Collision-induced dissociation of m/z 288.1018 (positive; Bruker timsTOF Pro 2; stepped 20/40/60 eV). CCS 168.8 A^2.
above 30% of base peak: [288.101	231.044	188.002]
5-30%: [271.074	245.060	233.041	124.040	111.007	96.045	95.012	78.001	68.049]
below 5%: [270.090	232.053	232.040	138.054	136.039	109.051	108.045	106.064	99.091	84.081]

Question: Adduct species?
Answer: [M+H]+
Question: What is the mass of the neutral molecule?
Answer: 287.0940
Question: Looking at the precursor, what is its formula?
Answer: C11H18N3O4S+
Question: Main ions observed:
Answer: 271.074 C11H15N2O4S+; 245.060 C9H13N2O4S+; 231.044 C8H11N2O4S+; 188.002 C6H6NO4S+; 68.049 C4H6N+
Question: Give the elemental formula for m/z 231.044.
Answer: C8H11N2O4S+
Question: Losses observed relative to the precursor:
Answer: H3N (ammonia) to 271.074
Question: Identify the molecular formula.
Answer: C11H17N3O4S
Question: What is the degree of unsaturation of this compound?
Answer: 5
Question: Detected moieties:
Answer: amide, secondary amine, sulfonamide, piperazine, furan
Question: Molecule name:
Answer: N-methyl-5-(3-methylpiperazine-1-carbonyl)furan-2-sulfonamide
Question: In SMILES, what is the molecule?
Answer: N(C)S(=O)(=O)c1ccc(C(=O)N2CCNC(C)C2)o1
